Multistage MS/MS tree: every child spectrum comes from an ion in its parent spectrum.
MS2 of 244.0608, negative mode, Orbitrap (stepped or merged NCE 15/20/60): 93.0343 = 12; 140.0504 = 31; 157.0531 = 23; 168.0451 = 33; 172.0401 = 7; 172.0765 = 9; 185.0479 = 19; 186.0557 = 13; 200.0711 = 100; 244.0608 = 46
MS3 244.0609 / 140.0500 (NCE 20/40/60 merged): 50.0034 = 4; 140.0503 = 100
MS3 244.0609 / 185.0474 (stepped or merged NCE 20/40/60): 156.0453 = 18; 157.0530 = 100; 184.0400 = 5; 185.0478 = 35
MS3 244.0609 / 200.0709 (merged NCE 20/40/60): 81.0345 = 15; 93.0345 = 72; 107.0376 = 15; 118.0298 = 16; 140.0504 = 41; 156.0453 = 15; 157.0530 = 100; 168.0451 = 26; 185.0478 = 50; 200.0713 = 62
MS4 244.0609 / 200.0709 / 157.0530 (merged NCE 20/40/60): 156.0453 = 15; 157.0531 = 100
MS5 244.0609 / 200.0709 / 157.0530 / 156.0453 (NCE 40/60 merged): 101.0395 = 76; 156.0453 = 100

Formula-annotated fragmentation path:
C13H10NO4-, minus C3H4O4 gives C10H6N-
C13H10NO4-, minus C2H3O2 gives C11H7NO2-
C13H10NO4-, minus CO2 gives C12H10NO2-, minus C2H3O gives C10H7NO-, minus H gives C10H6NO-
- In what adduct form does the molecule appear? [M-H]-
- Deduce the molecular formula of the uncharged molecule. C13H11NO4
- Structure, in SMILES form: c1c(C(=O)O)ccc(=O)n1-c1ccccc1OC
- Annotated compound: 1-(2-methoxyphenyl)-6-oxo-1,6-dihydropyridine-3-carboxylic acid
